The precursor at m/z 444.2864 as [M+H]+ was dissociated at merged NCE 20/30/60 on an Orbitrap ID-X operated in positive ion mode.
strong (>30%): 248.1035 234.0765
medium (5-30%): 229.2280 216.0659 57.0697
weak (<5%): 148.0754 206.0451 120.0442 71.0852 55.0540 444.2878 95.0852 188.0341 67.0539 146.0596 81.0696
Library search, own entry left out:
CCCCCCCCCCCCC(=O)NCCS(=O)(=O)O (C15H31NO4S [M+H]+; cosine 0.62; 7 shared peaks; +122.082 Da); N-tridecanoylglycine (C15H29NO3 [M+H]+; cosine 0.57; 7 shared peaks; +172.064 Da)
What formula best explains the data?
C25H37N3O4
Key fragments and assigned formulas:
248.1035 C12H14N3O3+; 229.2280 C13H29N2O+; 216.0659 C12H10NO3+
Is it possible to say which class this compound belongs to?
Quinolines and derivatives / Quinoline carboxamides
Any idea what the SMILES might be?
CCCCCCCCCCCCC(=O)NNC(=O)c1c(O)c2ccccc2n(CC)c1=O
